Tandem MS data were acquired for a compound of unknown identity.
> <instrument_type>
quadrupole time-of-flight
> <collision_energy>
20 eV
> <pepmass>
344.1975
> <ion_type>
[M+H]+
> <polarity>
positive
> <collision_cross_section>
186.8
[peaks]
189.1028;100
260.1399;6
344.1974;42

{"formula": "C19H25N3O3", "groups": "amide, aniline nitrogen, benzene ring, morpholine", "smiles": "C(=O)(CN1CCCc2c(C(N)=O)cccc21)N1CCOCC1C1CC1"}
